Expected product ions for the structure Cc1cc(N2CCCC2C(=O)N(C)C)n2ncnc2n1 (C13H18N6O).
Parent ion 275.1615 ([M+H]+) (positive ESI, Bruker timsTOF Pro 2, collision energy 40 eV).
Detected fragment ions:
+++ >30%:
98.097 [C6H12N+], 134.059, 148.076, 162.079 [C7H8N5+], 175.088, 176.103, 202.110 [C10H12N5+], 275.162 [C13H19N6O+]
++ 5-30%:
72.045 [C3H6NO+], 81.034 [C5H5O+], 107.049 [C7H7O+], 108.057, 109.052, 126.092 [C7H12NO+], 135.067 [C6H7N4+], 150.079 [C6H8N5+], 187.099 [C10H11N4+], 188.094 [C9H10N5+], 203.116, 230.104 [C11H12N5O+]
